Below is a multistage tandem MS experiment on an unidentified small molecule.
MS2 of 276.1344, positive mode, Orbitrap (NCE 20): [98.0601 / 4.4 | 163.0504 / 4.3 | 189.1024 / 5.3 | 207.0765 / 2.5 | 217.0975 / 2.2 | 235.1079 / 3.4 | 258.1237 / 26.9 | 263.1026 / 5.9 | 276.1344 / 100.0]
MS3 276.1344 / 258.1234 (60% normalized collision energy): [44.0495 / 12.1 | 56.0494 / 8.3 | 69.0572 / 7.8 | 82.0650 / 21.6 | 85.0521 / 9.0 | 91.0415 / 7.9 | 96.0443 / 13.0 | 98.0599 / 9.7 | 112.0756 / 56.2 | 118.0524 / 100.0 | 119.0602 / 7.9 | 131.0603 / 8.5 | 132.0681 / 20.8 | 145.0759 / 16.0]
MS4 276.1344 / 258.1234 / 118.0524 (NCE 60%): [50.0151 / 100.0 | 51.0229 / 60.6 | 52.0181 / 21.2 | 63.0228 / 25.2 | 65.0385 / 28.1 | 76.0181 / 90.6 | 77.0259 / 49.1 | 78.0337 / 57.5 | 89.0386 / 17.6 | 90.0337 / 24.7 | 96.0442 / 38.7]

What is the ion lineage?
C14H18N3O3+, minus H2O gives C14H16N3O2+, minus C7H10NO2 gives C7H6N2+
- What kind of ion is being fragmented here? [M+H]+
- Formula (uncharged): C14H17N3O3
- 2D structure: CNC(=O)c1ccc(C(=O)N2CCOCC23CC3)cn1
